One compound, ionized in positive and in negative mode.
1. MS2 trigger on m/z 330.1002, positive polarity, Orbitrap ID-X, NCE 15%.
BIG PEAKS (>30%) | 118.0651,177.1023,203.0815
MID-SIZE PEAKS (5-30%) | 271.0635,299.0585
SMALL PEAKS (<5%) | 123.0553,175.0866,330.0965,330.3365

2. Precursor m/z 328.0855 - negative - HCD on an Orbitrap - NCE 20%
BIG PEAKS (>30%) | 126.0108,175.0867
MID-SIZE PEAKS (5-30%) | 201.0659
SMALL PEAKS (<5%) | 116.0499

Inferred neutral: 329.0929 from 330.1002 as [M+H]+, 329.0928 from 328.0855 as [M-H]-
1. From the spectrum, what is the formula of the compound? C17H16ClN3O2
2. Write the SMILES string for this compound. CNC(=O)C1Cc2ccccc2N1C(=O)Nc1ccccc1Cl
